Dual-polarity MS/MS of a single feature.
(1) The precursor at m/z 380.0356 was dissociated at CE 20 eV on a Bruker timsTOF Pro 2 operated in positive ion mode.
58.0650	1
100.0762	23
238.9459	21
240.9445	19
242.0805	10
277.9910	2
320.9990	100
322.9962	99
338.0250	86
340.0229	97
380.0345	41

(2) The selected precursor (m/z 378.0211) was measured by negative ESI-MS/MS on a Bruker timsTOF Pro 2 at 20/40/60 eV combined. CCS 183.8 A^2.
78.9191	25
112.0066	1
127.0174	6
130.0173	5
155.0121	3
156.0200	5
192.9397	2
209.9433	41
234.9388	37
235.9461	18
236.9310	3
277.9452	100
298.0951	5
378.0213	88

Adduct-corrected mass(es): 379.0283 from 380.0356 as [M+H]+, 379.0284 from 378.0211 as [M-H]-.
Which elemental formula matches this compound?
C14H14BrN5O3
Top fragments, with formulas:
from the [M+H]+ precursor, 338.0250 C12H13BrN5O2+, 320.9990 C12H10BrN4O2+, 100.0762 C5H10NO+
Structure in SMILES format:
CC(=O)NC(C)(C)c1noc(-c2cc(Br)cc3[nH]c(=O)[nH]c23)n1
Compound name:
N-{2-[5-(6-bromo-2-oxo-2,3-dihydro-1H-1,3-benzodiazol-4-yl)-1,2,4-oxadiazol-3-yl]propan-2-yl}acetamide
